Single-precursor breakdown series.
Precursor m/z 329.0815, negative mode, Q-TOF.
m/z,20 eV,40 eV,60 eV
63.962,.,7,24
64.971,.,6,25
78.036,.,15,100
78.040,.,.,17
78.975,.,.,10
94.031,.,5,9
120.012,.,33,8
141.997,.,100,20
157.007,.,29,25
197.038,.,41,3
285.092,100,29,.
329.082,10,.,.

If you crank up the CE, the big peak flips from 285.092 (C12H17N2O4S-) to 78.036 (C5H4N-).
ADDUCT	[M-H]-
FRAGMENTS	285.092 C12H17N2O4S-, 197.038 C8H9N2O2S-, 157.007 C5H5N2O2S-, 141.997 C5H4NO2S-, 120.012 C3H6NO2S-, 78.040 C2H8NS-, 78.036 C5H4N-, 64.971 HO2S-
FORMULA	C13H18N2O6S
SMILES	CC(COC1CCOC1)NS(=O)(=O)c1ccc(C(=O)O)nc1
